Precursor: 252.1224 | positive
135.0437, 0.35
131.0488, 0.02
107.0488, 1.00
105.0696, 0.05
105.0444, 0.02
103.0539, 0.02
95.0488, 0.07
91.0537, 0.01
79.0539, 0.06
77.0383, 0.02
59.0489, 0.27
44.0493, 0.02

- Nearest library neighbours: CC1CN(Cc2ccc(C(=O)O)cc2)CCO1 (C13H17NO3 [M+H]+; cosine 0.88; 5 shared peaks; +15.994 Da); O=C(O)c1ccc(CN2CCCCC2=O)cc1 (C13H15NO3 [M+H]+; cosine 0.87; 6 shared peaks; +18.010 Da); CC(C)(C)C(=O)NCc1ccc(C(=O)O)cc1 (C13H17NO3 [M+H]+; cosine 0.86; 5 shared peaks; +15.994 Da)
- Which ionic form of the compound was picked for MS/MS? [M+H]+
- Which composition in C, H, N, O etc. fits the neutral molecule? C13H17NO4
- Annotated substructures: carboxylic acid; amide; methoxy; benzene ring
- Proposed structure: COC(C)C(=O)N(C)Cc1ccc(C(=O)O)cc1
- Which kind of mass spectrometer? Orbitrap ID-X
- Energy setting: 60% (normalized)
